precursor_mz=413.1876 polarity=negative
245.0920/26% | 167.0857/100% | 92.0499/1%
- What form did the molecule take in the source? [M-H]-
- Which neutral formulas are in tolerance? C26H26N2O3 (+1.3 ppm), C16H33ClFN4O3P (-3.4 ppm), C20H27N6O2P (+3.8 ppm), C16H24F6N6 (-4.3 ppm); 57 CHNOPSFCl formulas within 5 ppm
- Which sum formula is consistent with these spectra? C26H26N2O3
- Which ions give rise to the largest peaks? 245.0920 C13H13N2O3-
- What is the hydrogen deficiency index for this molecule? 15
- Identify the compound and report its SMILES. O=C(NCC1CCCO1)c1cccc(NC(=O)C(c2ccccc2)c2ccccc2)c1
- Identify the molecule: 3-[(diphenylacetyl)amino]-N-(tetrahydro-2-furanylmethyl)benzamide
- Instrument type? Orbitrap ID-X
- Energy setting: NCE 30%
